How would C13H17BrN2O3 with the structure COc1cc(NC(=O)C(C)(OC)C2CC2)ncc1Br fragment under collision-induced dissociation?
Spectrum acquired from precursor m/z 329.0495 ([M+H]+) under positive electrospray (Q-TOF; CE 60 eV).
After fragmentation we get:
mz: [76.019, 78.035, 79.042, 92.014, 106.029, 107.025, 116.934, 119.945, 120.032, 130.950, 135.020, 155.945, 170.932, 185.956, 203.965, 228.962]
intensity: [13, 15, 17, 35, 15, 9, 17, 33, 6, 16, 7, 49, 56, 100, 7, 37]
label: ["C5H2N+", "C5H4N+", "C5H5N+", null, "C6H4NO+", null, null, null, "C6H4N2O+", null, null, "C5H3BrN+", "C5H2BrNO+", "C6H5BrNO+", null, "C7H6BrN2O2+"]
Collision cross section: 169.5
